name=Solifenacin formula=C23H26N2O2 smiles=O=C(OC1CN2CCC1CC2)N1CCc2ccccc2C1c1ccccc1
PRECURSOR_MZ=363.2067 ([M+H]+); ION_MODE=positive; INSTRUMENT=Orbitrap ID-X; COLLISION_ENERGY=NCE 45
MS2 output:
         m/z    abundance   annotation
--------------------------------------
    363.2061           60  C23H27N2O2+
    236.1067           89    C16H14NO+
    193.1010          685      C15H13+
    178.0777           69      C14H10+
    158.0599           52     C10H8NO+
    154.0861           80    C8H12NO2+
    115.0541          172        C9H7+
    110.0963          999      C7H12N+
    105.0334          438
     91.0541           86        C7H7+
     82.0650          409       C5H8N+
     81.0697           99        C6H9+
